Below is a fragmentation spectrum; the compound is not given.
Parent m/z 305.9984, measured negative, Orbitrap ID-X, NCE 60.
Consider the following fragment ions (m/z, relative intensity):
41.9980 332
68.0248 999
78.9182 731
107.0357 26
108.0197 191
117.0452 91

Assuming [M-H]-, what neutral mass results? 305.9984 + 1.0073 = 307.0057 Da.
Elemental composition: C11H10BrN5O, -3.9 ppm, RDBE 9.
Explained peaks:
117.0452 C7H5N2-, loss of C4H4BrN3O
108.0197 C4H2N3O-, loss of C7H7BrN2
78.9182 Br-, loss of C11H9N5O; bromide
68.0248 C2H2N3-, loss of C9H7BrN2O
41.9980 CNO-, loss of C10H9BrN4; cyanate
Substructure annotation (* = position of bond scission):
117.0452 *NN=Cc1cccc(*)c1
108.0197 *C(=O)Cn1cncn1
68.0248 *n1cncn1
All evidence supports C11H10BrN5O with the connectivity O=C(Cn1cncn1)NN=Cc1cccc(Br)c1.
